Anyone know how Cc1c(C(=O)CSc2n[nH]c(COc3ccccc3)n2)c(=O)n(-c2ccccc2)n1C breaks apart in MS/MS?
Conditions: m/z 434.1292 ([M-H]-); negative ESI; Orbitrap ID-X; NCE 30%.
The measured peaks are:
m/e: 340.0873; 322.0769; 307.0534; 286.0660; 278.0937; 246.0342; 221.0504; 219.0473; 218.0396; 206.0395; 205.0316; 204.0239; 187.0878; 176.0177; 139.9926; 126.0133; 114.9974; 93.0346; 66.0098; 57.9756
Abund: 235; 148; 35; 41; 37; 310; 45; 34; 24; 33; 107; 27; 177; 22; 60; 141; 58; 1000; 39; 324
label: C16H14N5O2S-; C16H12N5OS-; -; -; -; C11H8N3O2S-; -; -; C10H8N3OS-; C9H8N3OS-; C9H7N3OS-; C9H6N3OS-; C11H11N2O-; -; C4H2N3OS-; C4H4N3S-; C3H3N2OS-; C6H5O-; C2N3-; -
